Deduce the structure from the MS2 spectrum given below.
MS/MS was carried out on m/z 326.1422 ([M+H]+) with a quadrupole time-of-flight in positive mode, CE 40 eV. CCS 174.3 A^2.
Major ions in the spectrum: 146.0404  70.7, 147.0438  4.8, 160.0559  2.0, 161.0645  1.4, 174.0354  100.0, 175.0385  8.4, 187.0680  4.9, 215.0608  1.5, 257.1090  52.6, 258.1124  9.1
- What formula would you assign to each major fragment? 257.1090 C15H14FN2O+; 187.0680 C11H8FN2+; 174.0354 C10H5FNO+; 146.0404 C9H5FN+
- Give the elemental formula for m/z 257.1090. C15H14FN2O+
- Loss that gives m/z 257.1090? C2H3N3
- Best-fit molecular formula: C17H16FN5O
- What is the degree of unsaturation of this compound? 12
- State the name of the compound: 6-fluoro-3-[(2S)-2-[(1H-1,2,3-triazol-1-yl)methyl]pyrrolidine-1-carbonyl]quinoline
- Output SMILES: O=C(c1cnc2ccc(F)cc2c1)N1CCCC1Cn1ccnn1
